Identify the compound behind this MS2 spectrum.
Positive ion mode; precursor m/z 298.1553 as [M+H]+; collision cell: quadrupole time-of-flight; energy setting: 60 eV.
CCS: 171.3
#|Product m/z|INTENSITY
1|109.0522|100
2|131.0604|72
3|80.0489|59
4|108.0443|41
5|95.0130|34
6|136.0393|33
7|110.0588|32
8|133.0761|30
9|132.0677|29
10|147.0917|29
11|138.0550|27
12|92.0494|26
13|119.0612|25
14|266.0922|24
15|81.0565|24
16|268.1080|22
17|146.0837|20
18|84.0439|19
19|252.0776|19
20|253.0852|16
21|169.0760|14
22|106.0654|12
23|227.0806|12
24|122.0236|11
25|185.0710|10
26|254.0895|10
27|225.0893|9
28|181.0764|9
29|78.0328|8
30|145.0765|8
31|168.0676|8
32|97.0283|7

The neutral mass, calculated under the [M+H]+ assumption, is 298.1553 - 1.0073 = 297.1480 Da.
The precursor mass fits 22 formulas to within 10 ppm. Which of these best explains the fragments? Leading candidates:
C17H19N3O2 +1.0 ppm, 95%
C12H20ClN7 +3.9 ppm, 91%
C10H16FN9O +6.2 ppm, 89%
Selected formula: C17H19N3O2 (error +1.0 ppm, RDBE 10).
Fragments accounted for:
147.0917 C9H11N2+, loss of C8H9NO2
138.0550 C7H8NO2+, loss of C10H12N2
136.0393 C7H6NO2+, loss of C10H14N2
133.0761 C8H9N2+, loss of C9H11NO2
131.0604 C8H7N2+, loss of C9H13NO2
109.0522 C6H7NO+, loss of C11H13N2O
108.0443 C6H6NO+, loss of C11H14N2O
92.0494 C6H6N+, loss of C11H14N2O2
80.0489 C5H6N+, loss of C12H14N2O2
The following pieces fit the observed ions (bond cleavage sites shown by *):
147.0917 *CN1CCN(*)c2ccccc21
138.0550 *C(=O)c1ccc(=O)n(C)c1
136.0393 *C(=O)c1ccc(=O)n(C)c1
133.0761 *N1CCN(*)c2ccccc21
So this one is 5-(4-ethyl-1,2,3,4-tetrahydroquinoxaline-1-carbonyl)-1-methyl-1,2-dihydropyridin-2-one, C17H19N3O2, with SMILES CCN1CCN(C(=O)c2ccc(=O)n(C)c2)c2ccccc21.
